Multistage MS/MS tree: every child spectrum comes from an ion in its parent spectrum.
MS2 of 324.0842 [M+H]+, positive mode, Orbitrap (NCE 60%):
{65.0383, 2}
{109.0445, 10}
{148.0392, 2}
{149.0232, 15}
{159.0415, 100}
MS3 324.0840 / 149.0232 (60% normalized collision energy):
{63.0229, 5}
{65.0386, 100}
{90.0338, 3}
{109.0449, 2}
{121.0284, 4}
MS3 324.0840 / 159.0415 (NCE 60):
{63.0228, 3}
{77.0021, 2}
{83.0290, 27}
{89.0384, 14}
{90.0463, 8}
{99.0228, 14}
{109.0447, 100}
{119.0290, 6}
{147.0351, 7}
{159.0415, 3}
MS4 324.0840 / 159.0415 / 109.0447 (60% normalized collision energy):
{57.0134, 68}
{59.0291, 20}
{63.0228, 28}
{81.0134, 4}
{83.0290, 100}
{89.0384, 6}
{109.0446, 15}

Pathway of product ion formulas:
C16H13F3NO3+, minus C8H8F3N gives C8H5O3+
C16H13F3NO3+, minus C8H7NO3 gives C8H6F3+, minus CF2 gives C7H6F+
Elemental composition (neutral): C16H12F3NO3. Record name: N-[3-(trifluoromethyl)benzyl]-1,3-benzodioxole-5-carboxamide. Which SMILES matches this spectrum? c12cc(C(=O)NCc3cccc(C(F)(F)F)c3)ccc1OCO2.
